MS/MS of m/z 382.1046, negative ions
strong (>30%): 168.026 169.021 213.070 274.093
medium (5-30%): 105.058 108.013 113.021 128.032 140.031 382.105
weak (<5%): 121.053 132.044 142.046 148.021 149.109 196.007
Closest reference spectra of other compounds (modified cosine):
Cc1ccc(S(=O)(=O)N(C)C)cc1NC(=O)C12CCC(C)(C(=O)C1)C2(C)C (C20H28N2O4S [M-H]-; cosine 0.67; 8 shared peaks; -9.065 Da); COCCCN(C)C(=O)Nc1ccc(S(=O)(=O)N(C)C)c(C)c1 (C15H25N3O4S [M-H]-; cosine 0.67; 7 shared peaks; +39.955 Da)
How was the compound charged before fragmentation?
[M-H]-
Which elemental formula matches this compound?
C17H19F2N3O3S
Annotated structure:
Cc1ccc(NC(=O)CNc2cc(F)cc(F)c2)cc1S(=O)(=O)N(C)C
MS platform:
Bruker timsTOF Pro 2
Energy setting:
40 eV
Collision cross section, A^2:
190.9
